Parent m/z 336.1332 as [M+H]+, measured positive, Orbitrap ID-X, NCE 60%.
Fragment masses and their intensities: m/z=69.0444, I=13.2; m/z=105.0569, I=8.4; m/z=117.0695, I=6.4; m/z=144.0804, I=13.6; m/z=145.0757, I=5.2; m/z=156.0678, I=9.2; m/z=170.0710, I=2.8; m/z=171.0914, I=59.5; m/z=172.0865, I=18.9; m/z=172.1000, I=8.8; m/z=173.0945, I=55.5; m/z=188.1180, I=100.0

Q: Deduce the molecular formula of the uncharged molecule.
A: C19H17N3O3
Q: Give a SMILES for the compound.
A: c1cccc(C(=O)NC(C)c2ccc(-n3ccnc3)cc2)c1C(=O)O
